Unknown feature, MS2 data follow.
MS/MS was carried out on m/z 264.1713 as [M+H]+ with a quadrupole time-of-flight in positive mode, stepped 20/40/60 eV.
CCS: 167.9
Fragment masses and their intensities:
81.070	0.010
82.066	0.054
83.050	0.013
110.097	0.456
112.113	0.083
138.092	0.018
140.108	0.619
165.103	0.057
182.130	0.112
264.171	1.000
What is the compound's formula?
C14H21N3O2
Substructures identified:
tertiary amine; piperidine; morpholine
What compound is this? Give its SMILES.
C1(c2nc(C3CN4CCCCC4CO3)no2)CC1C
